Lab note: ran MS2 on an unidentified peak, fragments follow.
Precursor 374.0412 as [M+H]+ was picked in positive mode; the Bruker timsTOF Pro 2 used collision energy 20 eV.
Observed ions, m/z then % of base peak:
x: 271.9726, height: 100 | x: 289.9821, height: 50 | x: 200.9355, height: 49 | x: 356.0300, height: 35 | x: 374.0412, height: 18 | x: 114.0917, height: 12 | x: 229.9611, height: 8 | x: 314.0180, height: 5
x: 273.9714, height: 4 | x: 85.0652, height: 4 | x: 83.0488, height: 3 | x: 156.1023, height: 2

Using [M+H]+, the arithmetic 374.0412 - 1.0073 gives 373.0339 Da for M.
Elemental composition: C15H17BrFNO4, +3.8 ppm, RDBE 7.
Interpreting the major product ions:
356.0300 C15H16BrFNO3+, loss of water (H2O)
314.0180 C13H14BrFNO2+, loss of acetic acid (C2H4O2)
289.9821 C10H10BrFNO3+, loss of C5H8O
271.9726 C10H8BrFNO2+, loss of C5H10O2
229.9611 C8H6BrFNO+, loss of C7H12O3
200.9355 C7H3BrFO+, loss of C8H15NO3
114.0917 C6H12NO+, loss of C9H6BrFO3
85.0652 C5H9O+, loss of C10H9BrFNO3
83.0488 C5H7O+, loss of C10H11BrFNO3
Here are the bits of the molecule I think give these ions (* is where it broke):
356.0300 *C(=O)CCN(C(=O)c1ccc(Br)c(F)c1)C1CCOCC1
314.0180 *CN(C(=O)c1ccc(Br)c(F)c1)C1CCOCC1
289.9821 *N(CCC(=O)O)C(=O)c1ccc(Br)c(F)c1
271.9726 *C(=O)CCN(*)C(=O)c1ccc(Br)c(F)c1
Best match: 3-[1-(4-bromo-3-fluorophenyl)-N-(oxan-4-yl)formamido]propanoic acid (C15H17BrFNO4), SMILES O=C(O)CCN(C(=O)c1ccc(Br)c(F)c1)C1CCOCC1
